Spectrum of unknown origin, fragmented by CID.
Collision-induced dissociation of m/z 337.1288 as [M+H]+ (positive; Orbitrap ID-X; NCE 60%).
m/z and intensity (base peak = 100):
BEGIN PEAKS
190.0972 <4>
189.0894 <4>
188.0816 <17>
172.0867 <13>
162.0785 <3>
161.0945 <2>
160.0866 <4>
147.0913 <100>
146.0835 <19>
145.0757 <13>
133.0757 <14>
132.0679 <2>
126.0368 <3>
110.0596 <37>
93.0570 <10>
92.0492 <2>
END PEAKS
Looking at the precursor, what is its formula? C18H17N4O3+
Formula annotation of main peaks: 188.0816 C10H10N3O+, 147.0913 C9H11N2+, 146.0835 C9H10N2+
Neutral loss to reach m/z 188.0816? C8H7NO2
Formula: C18H16N4O3
Calc. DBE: 13
Which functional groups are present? amide, benzene ring, pyridine, imidazole
What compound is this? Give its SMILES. Cc1ccn2c(C(=O)NN=Cc3ccc4c(c3)OCO4)c(C)nc2c1
